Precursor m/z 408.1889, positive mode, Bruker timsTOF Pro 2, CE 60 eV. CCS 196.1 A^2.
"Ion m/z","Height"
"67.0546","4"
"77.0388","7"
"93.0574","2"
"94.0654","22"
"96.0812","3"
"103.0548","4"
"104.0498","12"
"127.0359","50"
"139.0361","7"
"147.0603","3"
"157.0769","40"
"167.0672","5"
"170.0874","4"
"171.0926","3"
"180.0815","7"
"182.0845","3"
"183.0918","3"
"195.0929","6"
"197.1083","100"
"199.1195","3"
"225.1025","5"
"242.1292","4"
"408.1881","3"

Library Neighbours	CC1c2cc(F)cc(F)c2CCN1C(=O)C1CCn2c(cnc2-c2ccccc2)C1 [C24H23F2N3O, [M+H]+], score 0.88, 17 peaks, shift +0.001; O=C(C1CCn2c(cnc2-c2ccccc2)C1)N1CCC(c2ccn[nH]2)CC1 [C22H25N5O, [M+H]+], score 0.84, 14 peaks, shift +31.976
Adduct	[M+H]+
Candidate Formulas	C21H24F3N3O2 (-1.1 ppm), C16H30N3O7P (-1.3 ppm), C24H23F2N3O (+1.7 ppm), C14H31ClFN3O7 (-4.5 ppm); 107 CHNOPSFCl formulas within 10 ppm
Formula	C24H23F2N3O
Diagnostic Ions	77.0388 = phenyl
Groups	amide; benzene ring; imidazole; aryl fluoride
Smiles	O=C(NCC1(c2c(F)cccc2F)CC1)C1CCn2c(cnc2-c2ccccc2)C1
